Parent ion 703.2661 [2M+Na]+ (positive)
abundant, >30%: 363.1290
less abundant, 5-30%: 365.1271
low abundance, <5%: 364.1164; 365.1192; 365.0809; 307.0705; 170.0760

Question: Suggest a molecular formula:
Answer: C15H24N4OS2
Question: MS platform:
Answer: Bruker timsTOF Pro 2
Question: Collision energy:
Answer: stepped 20/40/60 eV
Question: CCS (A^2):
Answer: 257.3
